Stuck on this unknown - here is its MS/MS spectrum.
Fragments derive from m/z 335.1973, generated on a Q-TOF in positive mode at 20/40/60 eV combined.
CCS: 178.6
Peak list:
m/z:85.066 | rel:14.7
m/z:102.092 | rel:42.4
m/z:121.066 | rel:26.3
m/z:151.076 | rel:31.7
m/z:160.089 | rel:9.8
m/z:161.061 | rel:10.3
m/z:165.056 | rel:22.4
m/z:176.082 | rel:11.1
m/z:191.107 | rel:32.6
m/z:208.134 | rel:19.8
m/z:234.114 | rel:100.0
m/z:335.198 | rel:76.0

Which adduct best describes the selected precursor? [M+H]+
Candidate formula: C18H26N2O4
Deduced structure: COc1ccc(OC)c(C2CCCN2C(=O)NCC2CCCO2)c1
Common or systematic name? 2-(2,5-dimethoxyphenyl)-N-[(oxolan-2-yl)methyl]pyrrolidine-1-carboxamide
